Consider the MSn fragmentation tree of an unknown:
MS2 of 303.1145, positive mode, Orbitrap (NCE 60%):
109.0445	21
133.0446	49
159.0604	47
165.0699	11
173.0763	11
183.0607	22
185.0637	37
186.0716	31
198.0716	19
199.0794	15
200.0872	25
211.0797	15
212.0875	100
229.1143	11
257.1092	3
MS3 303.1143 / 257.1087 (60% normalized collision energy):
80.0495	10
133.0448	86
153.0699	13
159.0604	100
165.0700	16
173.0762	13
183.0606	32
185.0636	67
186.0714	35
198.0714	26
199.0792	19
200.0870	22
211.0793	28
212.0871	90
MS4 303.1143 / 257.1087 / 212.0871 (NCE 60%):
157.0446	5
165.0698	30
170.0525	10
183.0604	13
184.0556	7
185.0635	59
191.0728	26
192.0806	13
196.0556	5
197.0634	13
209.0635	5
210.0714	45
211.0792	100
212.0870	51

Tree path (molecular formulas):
C16H16FN2O3+, minus CH2O2 gives C15H14FN2O+, minus CH3NO gives C14H11FN+
Question: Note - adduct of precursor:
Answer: [M+H]+
Question: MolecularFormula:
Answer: C16H15FN2O3
Question: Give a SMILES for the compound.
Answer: c1ccc(F)cc1CCCNC(=O)c1ccnc(C(=O)O)c1
